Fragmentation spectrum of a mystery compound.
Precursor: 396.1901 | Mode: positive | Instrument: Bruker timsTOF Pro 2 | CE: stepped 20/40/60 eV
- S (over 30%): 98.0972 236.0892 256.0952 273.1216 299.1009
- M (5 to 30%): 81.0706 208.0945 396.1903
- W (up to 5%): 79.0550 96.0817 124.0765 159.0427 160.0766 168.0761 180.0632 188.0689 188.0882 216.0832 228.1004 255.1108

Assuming [M+H]+, subtracting the adduct gives 396.1901 - 1.0073 = 395.1828 Da for the neutral.
84 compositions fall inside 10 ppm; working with C20H24F3N3O2 (+1.9 ppm; RDBE 9).
Assigned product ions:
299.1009 C14H14F3N2O2+, loss of C6H11N
273.1216 C13H16F3N2O+, loss of C7H9NO
256.0952 C13H13F3NO+, loss of C7H12N2O
255.1108 C13H14F3N2+, loss of C7H11NO2
228.1004 C12H13F3N+, loss of C8H12N2O2
168.0761 C7H10N3O2+, loss of C13H15F3
98.0972 C6H12N+, loss of C14H13F3N2O2
81.0706 C6H9+, loss of C14H16F3N3O2
For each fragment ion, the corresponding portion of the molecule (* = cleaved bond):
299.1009 *C(=O)NC(CN1CCCC1=O)c1cccc(C(F)(F)F)c1
273.1216 *NC(CN1CCCC1=O)c1cccc(C(F)(F)F)c1
256.0952 *C(CN1CCCC1=O)c1cccc(C(F)(F)F)c1
98.0972 *N1CC2CC1(C)C2
In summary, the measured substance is CC12CC(CN1C(=O)NC(CN1CCCC1=O)c1cccc(C(F)(F)F)c1)C2, of composition C20H24F3N3O2.
